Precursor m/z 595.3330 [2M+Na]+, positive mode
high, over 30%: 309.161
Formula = C14H26N2O2S
Precursor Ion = C28H52N4NaO4S2+
Instrument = Bruker timsTOF Pro 2
Collision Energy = 20/40/60 eV combined
Ccs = 244.3
